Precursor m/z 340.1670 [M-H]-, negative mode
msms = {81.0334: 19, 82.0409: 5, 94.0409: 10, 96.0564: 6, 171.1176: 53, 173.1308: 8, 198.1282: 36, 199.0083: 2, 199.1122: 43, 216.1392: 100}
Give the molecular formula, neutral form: C19H23N3O3. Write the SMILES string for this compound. C(=O)(O)Cn1ccc(NC(=O)CC2CCC(C)(C)c3ccccc32)n1. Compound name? 2-{3-[2-(4,4-dimethyl-1,2,3,4-tetrahydronaphthalen-1-yl)acetamido]-1H-pyrazol-1-yl}acetic acid. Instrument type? Bruker timsTOF Pro 2. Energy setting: 60 eV. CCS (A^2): 186.4.
